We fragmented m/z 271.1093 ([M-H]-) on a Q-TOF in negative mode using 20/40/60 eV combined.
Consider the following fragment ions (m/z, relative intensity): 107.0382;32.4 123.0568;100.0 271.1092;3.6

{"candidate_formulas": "C8H22ClN4O2P (-1.2 ppm), C15H16N2O3 (+1.8 ppm), C12H23ClF2S (-4.2 ppm), C10H22FO5P (-8.5 ppm); 28 CHNOPSFCl formulas within 10 ppm", "formula": "C15H16N2O3", "precursor_ion": "C15H15N2O3-", "rdbe": "9", "groups": "amide; methoxy; benzene ring; pyridine", "smiles": "COc1cccc(CC(=O)NCc2ncccc2O)c1"}
